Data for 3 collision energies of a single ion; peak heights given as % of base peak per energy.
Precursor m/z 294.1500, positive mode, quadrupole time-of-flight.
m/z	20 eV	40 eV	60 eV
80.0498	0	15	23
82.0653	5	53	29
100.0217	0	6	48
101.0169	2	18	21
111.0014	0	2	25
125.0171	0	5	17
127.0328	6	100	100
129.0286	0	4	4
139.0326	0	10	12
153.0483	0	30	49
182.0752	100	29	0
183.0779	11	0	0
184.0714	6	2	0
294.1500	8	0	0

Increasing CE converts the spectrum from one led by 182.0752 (C8H12N3S+) to one led by 127.0328 (C5H7N2S+).
ADDUCT	[M+H]+
FRAGMENTS	182.0752 C8H12N3S+, 153.0483 C7H9N2S+, 139.0326 C6H7N2S+, 127.0328 C5H7N2S+, 125.0171 C5H5N2S+, 111.0014 C4H3N2S+, 101.0169 C3H5N2S+, 82.0653 C5H8N+
FORMULA	C12H19N7S
SMILES	CCCn1nnnc1CN1CCN(c2nccs2)CC1
NAME	1-[(1-propyl-1H-1,2,3,4-tetrazol-5-yl)methyl]-4-(1,3-thiazol-2-yl)piperazine
